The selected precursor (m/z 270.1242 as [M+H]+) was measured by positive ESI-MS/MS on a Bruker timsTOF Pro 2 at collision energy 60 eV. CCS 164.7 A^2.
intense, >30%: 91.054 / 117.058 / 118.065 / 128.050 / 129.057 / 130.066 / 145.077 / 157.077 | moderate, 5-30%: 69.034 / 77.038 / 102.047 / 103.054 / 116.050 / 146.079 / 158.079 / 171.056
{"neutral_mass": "269.1164", "precursor_ion": "C15H16N3O2+", "fragments": "157.077 C10H9N2+, 145.077 C9H9N2+, 130.066 C9H8N+, 129.057 C9H7N+, 128.050 C9H6N+", "diagnostic_ions": "77.038 = phenyl", "formula": "C15H15N3O2", "rdbe": "10", "groups": "amide; benzene ring; pyridine", "name": "2-(cyclopropylformamido)-N-(quinolin-3-yl)acetamide", "smiles": "O=C(CNC(=O)C1CC1)Nc1cnc2ccccc2c1"}
